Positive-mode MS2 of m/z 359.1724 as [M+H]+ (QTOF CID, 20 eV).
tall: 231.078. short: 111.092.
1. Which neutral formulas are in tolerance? C11H28ClN6O3P (+0.6 ppm), C17H30Cl2F2O (+2.6 ppm), C18H22N4O4 (+2.8 ppm), C20H29Cl2F (+5.8 ppm), C15H26N4O4S (-6.6 ppm); 65 CHNOPSFCl formulas within 10 ppm
2. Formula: C18H22N4O4
3. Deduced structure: CCc1nc(COc2ccc(C(=O)N3CCNC(=O)CC3C)cc2)no1
4. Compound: 1-{4-[(5-ethyl-1,2,4-oxadiazol-3-yl)methoxy]benzoyl}-7-methyl-1,4-diazepan-5-one
